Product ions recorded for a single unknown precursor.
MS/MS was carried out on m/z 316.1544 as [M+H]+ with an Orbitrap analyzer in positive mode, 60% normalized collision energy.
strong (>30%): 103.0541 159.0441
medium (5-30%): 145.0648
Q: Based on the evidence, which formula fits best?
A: C18H21NO4
Q: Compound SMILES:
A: Cc1cccc2oc(C(=O)N3CC(C)(C)OC4COCC43)cc12
